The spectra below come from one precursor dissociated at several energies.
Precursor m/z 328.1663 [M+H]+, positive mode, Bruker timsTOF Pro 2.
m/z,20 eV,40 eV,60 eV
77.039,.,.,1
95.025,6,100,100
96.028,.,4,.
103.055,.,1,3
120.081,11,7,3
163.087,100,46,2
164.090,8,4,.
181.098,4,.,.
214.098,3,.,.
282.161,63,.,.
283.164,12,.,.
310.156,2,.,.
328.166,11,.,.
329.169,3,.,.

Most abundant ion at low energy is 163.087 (C9H11N2O+); at high energy it is 95.025 (C4H3N2O+).
fragments	282.161 C17H20N3O+; 163.087 C9H11N2O+; 120.081 C8H10N+; 95.025 C4H3N2O+
formula	C18H21N3O3
smiles	O=C(NC(Cc1ccccc1)C(=O)O)c1ccn(C2CCCC2)n1
